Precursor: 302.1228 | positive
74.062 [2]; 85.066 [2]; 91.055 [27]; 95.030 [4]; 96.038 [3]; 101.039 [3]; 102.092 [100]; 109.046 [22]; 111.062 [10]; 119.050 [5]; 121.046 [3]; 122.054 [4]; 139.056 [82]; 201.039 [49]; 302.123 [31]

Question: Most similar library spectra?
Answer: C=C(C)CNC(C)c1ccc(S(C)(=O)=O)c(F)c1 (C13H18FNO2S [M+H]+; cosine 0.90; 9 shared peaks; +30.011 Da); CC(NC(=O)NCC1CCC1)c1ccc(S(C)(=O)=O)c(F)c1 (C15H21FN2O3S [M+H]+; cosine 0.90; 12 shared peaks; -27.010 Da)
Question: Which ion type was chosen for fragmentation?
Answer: [M+H]+
Question: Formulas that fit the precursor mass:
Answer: C14H20FNO3S (+2.4 ppm), C14H23NO2S2 (-5.0 ppm), C7H17F2N7O2S (+7.5 ppm); 34 CHNOPSFCl formulas within 10 ppm
Question: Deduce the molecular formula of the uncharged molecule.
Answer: C14H20FNO3S
Question: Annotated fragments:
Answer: 201.039 C9H10FO2S+, 109.046 C7H6F+, 102.092 C5H12NO+
Question: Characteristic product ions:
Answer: 109.046 = fluorobenzyl
Question: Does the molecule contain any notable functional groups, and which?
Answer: amide; sulfone; benzene ring; aryl fluoride
Question: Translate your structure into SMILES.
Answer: c1(S(C)(=O)=O)ccc(C(C)NC(=O)CCCC)cc1F
Question: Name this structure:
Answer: N-[1-(3-fluoro-4-methanesulfonylphenyl)ethyl]pentanamide
Question: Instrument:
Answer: Bruker timsTOF Pro 2
Question: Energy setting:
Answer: stepped 20/40/60 eV
Question: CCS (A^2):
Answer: 177.9
